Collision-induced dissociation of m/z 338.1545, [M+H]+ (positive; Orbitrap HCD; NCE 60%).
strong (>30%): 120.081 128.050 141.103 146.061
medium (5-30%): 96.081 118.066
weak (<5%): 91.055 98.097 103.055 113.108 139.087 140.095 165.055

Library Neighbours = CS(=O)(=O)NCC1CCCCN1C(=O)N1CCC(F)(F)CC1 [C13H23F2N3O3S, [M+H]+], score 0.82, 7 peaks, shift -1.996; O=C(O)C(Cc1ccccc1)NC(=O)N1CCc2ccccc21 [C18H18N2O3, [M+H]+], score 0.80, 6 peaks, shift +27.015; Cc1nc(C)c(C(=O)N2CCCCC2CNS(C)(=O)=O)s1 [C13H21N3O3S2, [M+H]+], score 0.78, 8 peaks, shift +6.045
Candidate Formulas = C14H28NO4PS (-1.3 ppm), C9H23N9OS2 (+1.6 ppm), C12H22F2N5O2P (-2.1 ppm), C16H23N3O3S (+3.6 ppm), C14H20FN7S (-3.8 ppm); 22 CHNOPSFCl formulas within 5 ppm
Formula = C16H23N3O3S
Diagnostic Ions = 91.055 = benzyl/tropylium
Rdbe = 7
Groups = sulfonamide, urea, benzene ring, piperidine
Smiles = CS(=O)(=O)NCC1CCCCN1C(=O)N1CCc2ccccc21
